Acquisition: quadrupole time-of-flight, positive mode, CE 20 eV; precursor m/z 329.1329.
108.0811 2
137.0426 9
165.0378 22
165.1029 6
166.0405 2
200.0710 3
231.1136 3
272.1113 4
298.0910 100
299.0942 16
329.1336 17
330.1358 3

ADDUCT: [M+H]+
CANDIDATE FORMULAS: C13H23F3N2S2 (+0.5 ppm), C18H20N2O2S (+3.3 ppm), C20H18F2O2 (-5.7 ppm), C11H23ClFN4O2P (+7.6 ppm); 59 CHNOPSFCl formulas within 10 ppm
FORMULA: C18H20N2O2S
SMILES: CNC(=O)c1cccc(NC(=O)C2CC2c2ccc(C)s2)c1C
